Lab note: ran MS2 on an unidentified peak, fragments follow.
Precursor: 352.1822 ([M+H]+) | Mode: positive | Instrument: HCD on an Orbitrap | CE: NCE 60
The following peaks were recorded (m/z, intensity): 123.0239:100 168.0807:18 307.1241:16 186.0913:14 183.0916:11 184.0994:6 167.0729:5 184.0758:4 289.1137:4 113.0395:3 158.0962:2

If [M+H]+ is correct, the neutral compound is 352.1822 - 1.0073 = 351.1749 Da.
Accurate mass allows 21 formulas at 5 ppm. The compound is C21H22FN3O (+0.7 ppm, 12 rings plus double bonds).
Key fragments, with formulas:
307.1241 C19H16FN2O+, loss of dimethylamine or ethylamine (C2H7N)
184.0994 C12H12N2+, loss of C9H11FNO
184.0758 C12H10NO+, loss of C9H13FN2
183.0916 C12H11N2+, loss of C9H12FNO
168.0807 C12H10N+, loss of C9H13FN2O
167.0729 C12H9N+, loss of C9H14FN2O
123.0239 C7H4FO+, loss of C14H19N3
Chemical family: Indoles and derivatives / Carbazoles
Everything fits CN(C)C1CCc2[nH]c3ccc(NC(=O)c4ccc(F)cc4)cc3c2C1, a C21H22FN3O molecule.
